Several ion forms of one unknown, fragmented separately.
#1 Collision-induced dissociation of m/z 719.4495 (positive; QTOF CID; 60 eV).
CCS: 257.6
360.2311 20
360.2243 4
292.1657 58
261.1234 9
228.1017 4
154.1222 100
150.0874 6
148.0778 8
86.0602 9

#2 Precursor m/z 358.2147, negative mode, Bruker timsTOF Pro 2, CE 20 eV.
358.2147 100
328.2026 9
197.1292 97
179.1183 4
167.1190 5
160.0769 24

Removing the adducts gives 359.2211 from 719.4495 as [2M+H]+, 359.2220 from 358.2147 as [M-H]-.
1. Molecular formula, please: C20H29N3O3
2. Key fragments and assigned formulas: from the [M-H]- precursor, 328.2026 C19H26N3O2-; 197.1292 C10H17N2O2-; 179.1183 C10H15N2O-; 167.1190 C9H15N2O-; 160.0769 C10H10NO-
3. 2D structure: CNC(=O)c1cccc(CCNC(=O)C2COCCN2C2CCCC2)c1
